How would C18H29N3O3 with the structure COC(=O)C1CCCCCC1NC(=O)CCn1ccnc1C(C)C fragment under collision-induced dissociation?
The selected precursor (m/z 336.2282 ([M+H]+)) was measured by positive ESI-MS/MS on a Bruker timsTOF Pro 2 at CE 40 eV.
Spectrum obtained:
strong (>30%): 95.0858 [C7H11+]
medium (5-30%): 336.2294 [C18H30N3O3+] 155.1075 [C9H15O2+] 123.0816 [C8H11O+] 111.0923 [C6H11N2+]
weak (<5%): 226.1445 [C12H20NO3+]
Collision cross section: 183.6
